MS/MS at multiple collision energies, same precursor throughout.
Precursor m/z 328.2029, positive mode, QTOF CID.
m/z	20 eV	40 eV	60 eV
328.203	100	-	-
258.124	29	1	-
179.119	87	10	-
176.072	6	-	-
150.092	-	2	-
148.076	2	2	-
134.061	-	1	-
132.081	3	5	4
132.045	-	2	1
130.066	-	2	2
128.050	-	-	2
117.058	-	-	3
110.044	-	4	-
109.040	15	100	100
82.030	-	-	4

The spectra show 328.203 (C19H26N3O2+) as the strongest signal at low energy, with 109.040 (C5H5N2O+) taking its place at high energy.
State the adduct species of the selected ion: [M+H]+. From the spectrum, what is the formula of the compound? C19H25N3O2. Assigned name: {1-[5-methyl-1-(pentan-3-yl)-1H-pyrazole-4-carbonyl]-2,3-dihydro-1H-indol-3-yl}methanol. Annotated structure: CCC(CC)n1ncc(C(=O)N2CC(CO)c3ccccc32)c1C.
